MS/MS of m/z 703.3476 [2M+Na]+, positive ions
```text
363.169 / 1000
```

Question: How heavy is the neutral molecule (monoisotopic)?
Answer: 340.1787
Question: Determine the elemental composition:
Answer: C20H24N2O3
Question: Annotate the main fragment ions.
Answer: 363.169 C20H24N2NaO3+
Question: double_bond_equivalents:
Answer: 10
Question: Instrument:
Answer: Bruker timsTOF Pro 2
Question: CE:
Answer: 60 eV
Question: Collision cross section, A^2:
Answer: 263.3
